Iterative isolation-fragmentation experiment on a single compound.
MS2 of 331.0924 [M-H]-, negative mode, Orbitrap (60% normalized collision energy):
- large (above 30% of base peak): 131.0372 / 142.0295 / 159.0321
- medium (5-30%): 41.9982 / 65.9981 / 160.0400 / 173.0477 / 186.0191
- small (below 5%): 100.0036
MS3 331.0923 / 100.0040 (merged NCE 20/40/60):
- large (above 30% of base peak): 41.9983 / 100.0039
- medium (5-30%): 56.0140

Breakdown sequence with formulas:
C16H15N2O6-, minus C13H13NO3 gives C3H2NO3-
Q: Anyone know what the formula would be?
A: C16H16N2O6
Q: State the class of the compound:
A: Amino acids, peptides, and analogues
Q: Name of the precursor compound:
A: Desidustat
Q: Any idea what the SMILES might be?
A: O=C(O)CNC(=O)c1c(O)c2ccccc2n(OCC2CC2)c1=O
